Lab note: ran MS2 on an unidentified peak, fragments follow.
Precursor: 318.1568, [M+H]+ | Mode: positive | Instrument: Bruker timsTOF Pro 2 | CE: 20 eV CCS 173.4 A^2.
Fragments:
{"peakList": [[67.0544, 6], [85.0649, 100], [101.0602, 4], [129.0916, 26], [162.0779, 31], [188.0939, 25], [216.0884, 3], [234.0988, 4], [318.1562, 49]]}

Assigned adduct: [M+H]+. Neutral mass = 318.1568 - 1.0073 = 317.1495 Da.
Formula: C15H19N5O3, +2.3 ppm, RDBE 9 (one of 31 candidates at 10 ppm).
Fragments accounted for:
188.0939 C9H10N5+, loss of C6H10O3
162.0779 C7H8N5+, loss of C8H12O3
129.0916 C7H13O2+, loss of C8H7N5O
85.0649 C5H9O+, loss of C10H11N5O2
67.0544 C5H7+, loss of C10H13N5O3
Output: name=2-[(oxolan-2-yl)methoxy]-N-[4-(1H-pyrazol-1-yl)pyrimidin-5-yl]propanamide; formula=C15H19N5O3; smiles=CC(OCC1CCCO1)C(=O)Nc1cncnc1-n1cccn1
